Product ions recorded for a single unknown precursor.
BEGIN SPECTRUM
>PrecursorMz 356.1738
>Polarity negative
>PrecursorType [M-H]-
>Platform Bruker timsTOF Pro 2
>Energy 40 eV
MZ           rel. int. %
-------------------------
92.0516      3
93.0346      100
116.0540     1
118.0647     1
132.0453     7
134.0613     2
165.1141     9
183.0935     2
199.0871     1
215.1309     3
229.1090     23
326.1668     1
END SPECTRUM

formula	C18H23N5O3
smiles	Cn1cc(N2CCN(C(=O)CNC(=O)COc3ccccc3)CC2)cn1
